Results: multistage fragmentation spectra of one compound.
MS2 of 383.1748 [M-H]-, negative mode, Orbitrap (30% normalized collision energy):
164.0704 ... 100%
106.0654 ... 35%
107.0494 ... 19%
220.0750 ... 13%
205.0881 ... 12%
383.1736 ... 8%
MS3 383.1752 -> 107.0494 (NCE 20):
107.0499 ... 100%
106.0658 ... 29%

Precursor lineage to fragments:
C25H23N2O2- -(C18H16N2O)-> C7H7O-
Empirical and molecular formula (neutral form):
C25H24N2O2
SMILES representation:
Cc1ccccc1OCC(=O)NCC(c1ccccc1)c1c[nH]c2ccccc12
